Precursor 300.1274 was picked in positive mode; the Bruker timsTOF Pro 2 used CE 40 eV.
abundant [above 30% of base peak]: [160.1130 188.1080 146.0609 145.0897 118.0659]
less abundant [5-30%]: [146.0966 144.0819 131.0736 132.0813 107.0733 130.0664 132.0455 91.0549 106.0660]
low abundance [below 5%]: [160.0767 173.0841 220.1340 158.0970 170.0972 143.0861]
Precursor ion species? [M+H]+
Which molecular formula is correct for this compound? C14H21NO4S
Top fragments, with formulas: 188.1080 C12H14NO+; 160.1130 C11H14N+; 145.0897 C10H11N+
What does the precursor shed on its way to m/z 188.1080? C2H8O3S
Q: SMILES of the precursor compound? COC(=O)CC(C)CNc1ccccc1CS(C)(=O)=O
Name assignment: methyl 4-{[2-(methanesulfonylmethyl)phenyl]amino}-3-methylbutanoate
